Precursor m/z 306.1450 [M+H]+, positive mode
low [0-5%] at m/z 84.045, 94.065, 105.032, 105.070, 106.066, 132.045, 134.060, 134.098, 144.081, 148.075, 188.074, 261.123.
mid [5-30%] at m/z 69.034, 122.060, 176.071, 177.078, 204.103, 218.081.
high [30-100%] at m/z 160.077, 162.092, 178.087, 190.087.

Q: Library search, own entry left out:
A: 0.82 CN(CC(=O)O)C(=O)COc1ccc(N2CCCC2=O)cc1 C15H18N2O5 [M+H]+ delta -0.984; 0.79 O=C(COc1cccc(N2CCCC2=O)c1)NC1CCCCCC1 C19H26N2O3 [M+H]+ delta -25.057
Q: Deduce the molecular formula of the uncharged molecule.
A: C15H19N3O4
Q: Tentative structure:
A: N1(c2ccc(OCC(=O)NC(C)C(N)=O)cc2)CCCC1=O
Q: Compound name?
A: 2-{2-[4-(2-oxopyrrolidin-1-yl)phenoxy]acetamido}propanamide
Q: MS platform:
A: Bruker timsTOF Pro 2
Q: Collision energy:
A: 40 eV
Q: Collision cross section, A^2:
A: 163.2
